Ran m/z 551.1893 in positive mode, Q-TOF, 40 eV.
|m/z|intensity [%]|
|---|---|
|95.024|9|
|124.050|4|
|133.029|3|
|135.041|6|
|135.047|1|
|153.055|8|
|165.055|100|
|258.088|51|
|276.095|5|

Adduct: [2M+H]+
Write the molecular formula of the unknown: C13H13N3O4
Can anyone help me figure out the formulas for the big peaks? 258.088 C13H12N3O3+; 165.055 C9H9O3+; 95.024 C4H3N2O+
Does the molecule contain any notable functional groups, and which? carboxylic acid, amide, methoxy, benzene ring, pyrazole
Tentative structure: COc1ccc(CNC(=O)c2cn[nH]c2)cc1C(=O)O
